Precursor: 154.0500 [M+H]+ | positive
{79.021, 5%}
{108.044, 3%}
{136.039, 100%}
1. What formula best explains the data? C7H7NO3
2. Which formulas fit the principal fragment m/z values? 136.039 C7H6NO2+
3. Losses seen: H2O (water) to 136.039
4. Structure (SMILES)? Nc1c(O)cccc1C(=O)O
5. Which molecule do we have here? 2-Amino-3-hydroxybenzoic acid
6. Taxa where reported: Homo sapiens, Streptomyces chartreusis, Streptomyces antibioticus
7. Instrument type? Orbitrap ID-X
8. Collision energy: NCE 20%
